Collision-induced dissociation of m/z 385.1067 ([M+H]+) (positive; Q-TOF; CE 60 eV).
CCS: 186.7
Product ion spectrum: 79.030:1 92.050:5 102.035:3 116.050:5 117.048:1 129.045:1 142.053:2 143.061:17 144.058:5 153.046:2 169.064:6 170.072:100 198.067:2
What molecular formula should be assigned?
C19H17ClN4O3
Deduced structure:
COc1cc(NC(=O)c2cccc(Nc3ncccn3)c2)c(OC)cc1Cl
